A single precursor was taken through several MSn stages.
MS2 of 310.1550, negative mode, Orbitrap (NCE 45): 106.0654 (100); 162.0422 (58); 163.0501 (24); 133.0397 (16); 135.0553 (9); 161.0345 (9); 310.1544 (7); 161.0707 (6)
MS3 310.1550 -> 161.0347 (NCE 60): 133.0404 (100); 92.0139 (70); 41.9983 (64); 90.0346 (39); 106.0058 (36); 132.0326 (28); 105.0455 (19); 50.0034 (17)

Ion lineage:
C18H20N3O2- -(C10H15N)-> C8H5N2O2-
Adduct	[M-H]-
Formula	C18H21N3O2
Smiles	O=C1COc2cccc(NCCCN(C)c3ccccc3)c2N1
